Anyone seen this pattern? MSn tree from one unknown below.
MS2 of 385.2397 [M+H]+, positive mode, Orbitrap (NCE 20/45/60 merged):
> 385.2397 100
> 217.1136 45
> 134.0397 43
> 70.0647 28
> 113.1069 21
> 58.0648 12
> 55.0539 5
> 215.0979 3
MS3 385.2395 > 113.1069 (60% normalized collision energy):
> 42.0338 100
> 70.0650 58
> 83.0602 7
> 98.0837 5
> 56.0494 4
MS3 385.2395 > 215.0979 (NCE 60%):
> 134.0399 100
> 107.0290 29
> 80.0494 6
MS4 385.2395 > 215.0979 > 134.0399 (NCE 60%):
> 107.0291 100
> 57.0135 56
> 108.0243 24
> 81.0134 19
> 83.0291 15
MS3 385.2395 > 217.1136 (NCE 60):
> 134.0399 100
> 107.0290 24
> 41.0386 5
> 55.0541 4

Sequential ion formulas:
C22H30FN4O+ -(C16H17FN2O)-> C6H13N2+
C22H30FN4O+ -(C9H18N2O)-> C13H12FN2+ -(C5H7N)-> C8H5FN+
C22H30FN4O+ -(C9H16N2O)-> C13H14FN2+
FORMULA: C22H29FN4O
SMILES: CN1CCN(CC#CCOC2CCN(Cc3ccc(C#N)cc3F)CC2)CC1
